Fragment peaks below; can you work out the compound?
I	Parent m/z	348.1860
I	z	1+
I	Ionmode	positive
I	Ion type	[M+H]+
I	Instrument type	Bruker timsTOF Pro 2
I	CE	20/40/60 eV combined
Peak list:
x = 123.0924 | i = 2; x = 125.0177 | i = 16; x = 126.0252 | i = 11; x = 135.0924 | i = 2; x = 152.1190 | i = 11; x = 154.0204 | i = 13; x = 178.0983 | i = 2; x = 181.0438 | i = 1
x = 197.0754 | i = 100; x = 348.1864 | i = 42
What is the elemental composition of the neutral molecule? C17H25N5OS. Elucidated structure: Cc1nc(CC(C)C)c(NC(=O)N2CCC(c3cnn(C)c3)C2)s1. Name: 3-(1-methyl-1H-pyrazol-4-yl)-N-[2-methyl-4-(2-methylpropyl)-1,3-thiazol-5-yl]pyrrolidine-1-carboxamide.
